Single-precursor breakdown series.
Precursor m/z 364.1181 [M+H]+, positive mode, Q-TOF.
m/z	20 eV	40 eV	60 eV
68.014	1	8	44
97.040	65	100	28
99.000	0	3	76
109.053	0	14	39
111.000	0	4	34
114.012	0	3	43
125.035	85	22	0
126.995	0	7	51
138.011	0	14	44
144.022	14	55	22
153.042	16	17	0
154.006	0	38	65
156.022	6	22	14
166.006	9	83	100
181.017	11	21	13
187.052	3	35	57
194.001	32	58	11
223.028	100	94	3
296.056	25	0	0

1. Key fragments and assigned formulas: 296.056 C11H11ClN5O3+; 194.001 C9H5ClNO2+; 166.006 C8H5ClNO+; 156.022 C7H7ClNO+; 154.006 C7H5ClNO+; 144.022 C6H7ClNO+; 138.011 C7H5ClN+; 126.995 C6H4ClO+
2. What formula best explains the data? C16H18ClN5O3
3. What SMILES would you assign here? NC(=O)Cn1cc(C(=O)Nc2cc(Cl)ccc2OCC2CCC2)nn1
4. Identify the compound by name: 1-(carbamoylmethyl)-N-[5-chloro-2-(cyclobutylmethoxy)phenyl]-1H-1,2,3-triazole-4-carboxamide
